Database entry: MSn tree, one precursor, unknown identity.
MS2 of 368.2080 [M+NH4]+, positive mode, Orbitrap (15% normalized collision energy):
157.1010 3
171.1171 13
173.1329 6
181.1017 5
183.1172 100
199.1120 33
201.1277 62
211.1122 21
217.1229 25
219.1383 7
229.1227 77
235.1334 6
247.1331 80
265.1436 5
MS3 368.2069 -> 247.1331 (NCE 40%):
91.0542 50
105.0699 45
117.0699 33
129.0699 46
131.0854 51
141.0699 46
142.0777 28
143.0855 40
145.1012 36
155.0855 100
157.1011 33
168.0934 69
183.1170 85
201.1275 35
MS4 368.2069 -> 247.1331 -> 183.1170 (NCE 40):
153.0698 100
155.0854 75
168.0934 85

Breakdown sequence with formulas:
C19H30NO6+ -(C4H11NO3)-> C15H19O3+ -(CH4O3)-> C14H15+
{"formula": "C19H26O6", "np_class": "Terpenoids; Sesquiterpenoids", "smiles": "C=C(C)C(=O)OC1CC(CO)CCCC(CO)=CC2OC(=O)C(=C)C21"}
